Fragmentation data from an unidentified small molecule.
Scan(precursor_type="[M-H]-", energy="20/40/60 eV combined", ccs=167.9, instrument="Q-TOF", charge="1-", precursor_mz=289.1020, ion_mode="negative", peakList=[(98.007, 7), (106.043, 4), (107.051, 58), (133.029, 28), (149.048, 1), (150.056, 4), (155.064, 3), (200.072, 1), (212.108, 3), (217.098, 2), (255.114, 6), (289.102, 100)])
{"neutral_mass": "290.1089", "precursor_ion": "C15H17N2O2S-", "fragments": "133.029 C8H5O2-; 107.051 C7H7O-; 98.007 C4H4NS-", "formula": "C15H18N2O2S", "rdbe": "8", "groups": "amide, phenol, benzene ring, thiazole", "smiles": "CCC(NC(=O)Cc1ccccc1O)c1ncc(C)s1"}
